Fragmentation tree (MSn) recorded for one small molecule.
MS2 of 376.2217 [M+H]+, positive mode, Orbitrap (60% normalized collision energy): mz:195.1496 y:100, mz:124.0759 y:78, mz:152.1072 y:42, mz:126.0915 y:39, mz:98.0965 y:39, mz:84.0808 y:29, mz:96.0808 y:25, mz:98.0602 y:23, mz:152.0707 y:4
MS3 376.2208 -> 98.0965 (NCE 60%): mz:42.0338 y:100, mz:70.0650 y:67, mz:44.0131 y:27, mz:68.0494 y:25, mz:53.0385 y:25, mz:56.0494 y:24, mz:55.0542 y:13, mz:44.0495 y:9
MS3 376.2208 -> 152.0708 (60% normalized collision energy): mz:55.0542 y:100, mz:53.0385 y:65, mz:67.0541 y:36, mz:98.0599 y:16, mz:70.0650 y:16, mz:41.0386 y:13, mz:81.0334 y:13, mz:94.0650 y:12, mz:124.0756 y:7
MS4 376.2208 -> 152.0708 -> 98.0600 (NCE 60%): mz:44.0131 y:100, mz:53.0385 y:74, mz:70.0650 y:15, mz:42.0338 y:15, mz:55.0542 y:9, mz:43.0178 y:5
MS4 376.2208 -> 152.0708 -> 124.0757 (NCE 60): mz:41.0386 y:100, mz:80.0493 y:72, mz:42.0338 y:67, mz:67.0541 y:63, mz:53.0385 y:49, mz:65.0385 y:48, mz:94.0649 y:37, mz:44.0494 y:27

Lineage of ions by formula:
C18H29F3N3O2+ -(C12H17F3N2O2)-> C6H12N+
C18H29F3N3O2+ -(C10H19F3N2)-> C8H10NO2+ -(C3H2O)-> C5H8NO+
C18H29F3N3O2+ -(C10H19F3N2)-> C8H10NO2+ -(CO)-> C7H10NO+
Composition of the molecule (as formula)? C18H28F3N3O2
Q: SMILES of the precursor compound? O=C(NCC1CC1)C1CCCN(CC(=O)N2CCCC(C(F)(F)F)C2)C1
